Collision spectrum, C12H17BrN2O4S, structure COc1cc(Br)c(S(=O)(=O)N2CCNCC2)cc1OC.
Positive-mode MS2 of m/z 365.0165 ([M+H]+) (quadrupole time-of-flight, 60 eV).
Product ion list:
79.054  3; 85.077  100 C4H9N2+; 93.033  28; 94.042  7; 108.046  5; 108.056  9 C7H8O+; 108.062  4; 121.030  4; 135.046  3 C8H7O2+; 149.040  3; 166.085  5; 170.943  7 C6H4BrO+; 172.960  5 C6H6BrO+; 174.921  3; 187.949  3; 198.106  3; 199.945  3 C7H5BrO2+; 202.975  4; 214.967  3; 230.965  4
CCS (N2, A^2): 174.8
